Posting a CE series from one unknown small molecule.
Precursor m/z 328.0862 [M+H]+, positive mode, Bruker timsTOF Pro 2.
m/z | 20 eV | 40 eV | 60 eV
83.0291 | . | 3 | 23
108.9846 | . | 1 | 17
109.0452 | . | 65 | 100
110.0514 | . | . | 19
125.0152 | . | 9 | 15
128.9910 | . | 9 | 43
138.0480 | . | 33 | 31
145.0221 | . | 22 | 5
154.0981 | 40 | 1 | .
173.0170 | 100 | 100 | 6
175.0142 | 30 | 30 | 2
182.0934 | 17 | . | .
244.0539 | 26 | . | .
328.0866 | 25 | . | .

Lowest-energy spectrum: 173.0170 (C8H7ClFO+) on top. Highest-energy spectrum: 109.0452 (C7H6F+) on top.
fragments: 244.0539 C11H12ClFNO2+, 173.0170 C8H7ClFO+, 145.0221 C7H7ClF+, 128.9910 C6H3ClF+, 125.0152 C7H6Cl+, 109.0452 C7H6F+, 83.0291 C5H4F+
formula: C14H15ClFN3O3
smiles: Cc1noc(C(C)NC(=O)C(C)Oc2ccc(F)cc2Cl)n1
